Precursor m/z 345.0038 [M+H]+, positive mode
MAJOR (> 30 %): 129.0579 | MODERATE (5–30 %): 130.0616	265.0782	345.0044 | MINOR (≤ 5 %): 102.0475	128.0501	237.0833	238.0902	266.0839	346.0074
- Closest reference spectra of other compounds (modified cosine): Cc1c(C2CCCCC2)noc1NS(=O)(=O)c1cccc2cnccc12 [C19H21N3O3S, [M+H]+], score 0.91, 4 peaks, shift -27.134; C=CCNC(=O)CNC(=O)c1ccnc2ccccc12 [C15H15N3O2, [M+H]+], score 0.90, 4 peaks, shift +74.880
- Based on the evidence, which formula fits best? C16H10BrFN2O
- Can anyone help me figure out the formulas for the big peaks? 265.0782 C16H10FN2O+
- Identify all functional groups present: amide, benzene ring, pyridine, aryl fluoride, aryl bromide
- What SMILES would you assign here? O=C(Nc1cc(F)ccc1Br)c1ccc2ncccc2c1
- Identity: N-(2-bromo-5-fluorophenyl)quinoline-6-carboxamide
- Instrument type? Bruker timsTOF Pro 2
- Collision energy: 40 eV
- Collision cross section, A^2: 174.0
